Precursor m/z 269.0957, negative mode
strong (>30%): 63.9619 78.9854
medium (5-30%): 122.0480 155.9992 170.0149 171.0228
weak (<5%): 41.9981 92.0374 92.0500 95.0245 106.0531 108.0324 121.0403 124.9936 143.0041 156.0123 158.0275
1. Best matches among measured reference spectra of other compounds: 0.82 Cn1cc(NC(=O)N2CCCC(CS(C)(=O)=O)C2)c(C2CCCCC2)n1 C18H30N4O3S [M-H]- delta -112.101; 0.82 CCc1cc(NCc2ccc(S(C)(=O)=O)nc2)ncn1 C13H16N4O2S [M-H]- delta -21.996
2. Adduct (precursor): [M-H]-
3. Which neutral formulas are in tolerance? C13H11FN6 (+0.2 ppm), C11H20ClFO4 (-1.6 ppm), C12H18N2O3S (-3.1 ppm), C12H21ClF2S (+3.4 ppm), C12H15F5O (-4.9 ppm); 13 CHNOPSFCl formulas within 5 ppm
4. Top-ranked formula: C12H18N2O3S
5. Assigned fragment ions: 155.9992 C5H4N2O2S-, 78.9854 CH3O2S-, 63.9619 O2S-
6. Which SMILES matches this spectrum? OC1(CNc2ccc(S(C)(=O)=O)cn2)CCCC1
7. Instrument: Orbitrap ID-X
8. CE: 60% (normalized)
